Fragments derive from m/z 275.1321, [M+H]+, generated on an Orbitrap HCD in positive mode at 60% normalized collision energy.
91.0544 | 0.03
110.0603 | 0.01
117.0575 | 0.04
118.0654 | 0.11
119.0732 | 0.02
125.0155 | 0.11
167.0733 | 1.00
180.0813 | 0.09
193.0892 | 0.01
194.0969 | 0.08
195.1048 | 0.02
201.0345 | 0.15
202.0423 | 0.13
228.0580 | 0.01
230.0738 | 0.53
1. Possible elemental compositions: C12H20FN2O2P (+0.7 ppm), C14H18N4S (-1.4 ppm), C11H16F2N4O2 (+2.5 ppm), C9H21F2N2O3P (-3.5 ppm), C16H19ClN2 (+4.2 ppm); 10 CHNOPSFCl formulas within 5 ppm
2. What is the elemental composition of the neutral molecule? C16H19ClN2
3. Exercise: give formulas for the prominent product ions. 230.0738 C14H13ClN+, 202.0423 C12H9ClN+, 201.0345 C12H8ClN+, 194.0969 C14H12N+, 180.0813 C13H10N+, 167.0733 C12H9N+, 125.0155 C7H6Cl+, 118.0654 C8H8N+
4. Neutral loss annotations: C2H7N (dimethylamine or ethylamine) to 230.0738
5. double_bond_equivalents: 8
6. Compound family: Organoheterocyclic compounds > Pyridines and derivatives > Pheniramines
7. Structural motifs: tertiary amine; benzene ring; pyridine; aryl chloride
8. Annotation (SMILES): CN(C)CCC(c1ccc(Cl)cc1)c1ccccn1
9. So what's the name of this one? Dexchlorpheniramine
